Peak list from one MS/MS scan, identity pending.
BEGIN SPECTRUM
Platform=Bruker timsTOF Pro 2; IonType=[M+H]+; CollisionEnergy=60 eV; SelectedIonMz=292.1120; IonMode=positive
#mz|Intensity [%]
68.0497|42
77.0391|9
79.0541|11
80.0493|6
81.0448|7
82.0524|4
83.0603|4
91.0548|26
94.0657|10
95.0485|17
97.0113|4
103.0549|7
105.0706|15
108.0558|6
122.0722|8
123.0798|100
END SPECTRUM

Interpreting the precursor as [M+H]+ gives M = 292.1120 - 1.0073, i.e. 291.1047 Da.
Filtering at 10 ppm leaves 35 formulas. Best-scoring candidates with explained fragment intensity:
C11H18FN3O3S -1.9 ppm, 100%
C14H17N3O2S +2.0 ppm, 100%
C9H18ClN7S +4.9 ppm, 100%
C11H15F2N3O4 +5.7 ppm, 100%
C14H17N3O2S and C9H18ClN7S explain the fragments about equally well. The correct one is C14H17N3O2S (+2.0 ppm, RDBE 8).
Working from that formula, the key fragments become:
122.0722 C6H8N3+, loss of C8H10O2S
108.0558 C5H6N3+, loss of C9H12O2S
105.0706 C8H9+, loss of C6H9N3O2S
103.0549 C8H7+, loss of C6H11N3O2S
91.0548 C7H7+, loss of C7H11N3O2S
77.0391 C6H5+, loss of C8H13N3O2S; phenyl
Portions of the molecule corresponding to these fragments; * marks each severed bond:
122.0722 *Cc1nc(C2CC2)n[nH]1
108.0558 *c1nc(C2CC2)n[nH]1
105.0706 *c1ccc(C)c(C)c1
103.0549 *c1ccc(C)c(C)c1
What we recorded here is 3-cyclopropyl-5-[(3,4-dimethylbenzenesulfonyl)methyl]-1H-1,2,4-triazole, with formula C14H17N3O2S and SMILES Cc1ccc(S(=O)(=O)Cc2nc(C3CC3)n[nH]2)cc1C.
